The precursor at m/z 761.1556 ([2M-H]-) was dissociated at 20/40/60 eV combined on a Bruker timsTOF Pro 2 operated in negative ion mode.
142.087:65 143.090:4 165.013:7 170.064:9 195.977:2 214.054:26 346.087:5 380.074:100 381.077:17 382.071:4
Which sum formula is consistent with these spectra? C16H19N3O4S2
Assign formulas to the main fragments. 214.054 C9H12NO3S-, 170.064 C8H12NOS-, 142.087 C7H12NO2-
Any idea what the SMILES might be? CC1CCC(C(=O)O)CN1C(=O)CSCc1cc(=O)n2ccsc2n1
